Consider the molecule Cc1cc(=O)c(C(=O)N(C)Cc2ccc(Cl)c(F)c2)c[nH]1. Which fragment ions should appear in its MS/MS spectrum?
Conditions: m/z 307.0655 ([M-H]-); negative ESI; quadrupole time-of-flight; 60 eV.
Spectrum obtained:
# m/z (Th)	abundance	annotation
79.042	14.4	C5H5N-
100.020	20.5
107.038	100.0
108.046	51.0	C6H6NO-
108.986	2.1
120.026	12.2	C7H3FN-
135.031	2.7
CCS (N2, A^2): 170.7
